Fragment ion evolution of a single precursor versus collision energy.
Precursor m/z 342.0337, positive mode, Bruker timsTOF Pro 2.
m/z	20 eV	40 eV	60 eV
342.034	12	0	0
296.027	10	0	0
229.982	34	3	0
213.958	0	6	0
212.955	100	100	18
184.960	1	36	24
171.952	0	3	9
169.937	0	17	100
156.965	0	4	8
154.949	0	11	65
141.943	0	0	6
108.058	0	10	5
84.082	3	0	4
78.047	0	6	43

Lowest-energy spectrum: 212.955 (C8H6BrO2+) on top. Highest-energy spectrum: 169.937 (C6H3BrO+) on top.
{"adduct": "[M+H]+", "formula": "C14H16BrNO4", "smiles": "COc1ccc(Br)c(C(=O)NC(C)(C(=O)O)C2CC2)c1"}
